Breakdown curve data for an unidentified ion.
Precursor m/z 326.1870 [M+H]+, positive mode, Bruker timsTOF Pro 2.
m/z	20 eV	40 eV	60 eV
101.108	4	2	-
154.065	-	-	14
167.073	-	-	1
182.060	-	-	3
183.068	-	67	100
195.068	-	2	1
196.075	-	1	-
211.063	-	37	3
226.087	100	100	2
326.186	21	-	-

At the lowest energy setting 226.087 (C14H12NO2+) is the base peak; at the highest, 183.068 (C12H9NO+) is.
fragments: 226.087 C14H12NO2+, 211.063 C13H9NO2+, 183.068 C12H9NO+, 154.065 C11H8N+
formula: C19H23N3O2
name: 2-[(4-methoxyphenyl)amino]-N-methyl-N-(pyrrolidin-3-yl)benzamide
smiles: COc1ccc(Nc2ccccc2C(=O)N(C)C2CCNC2)cc1
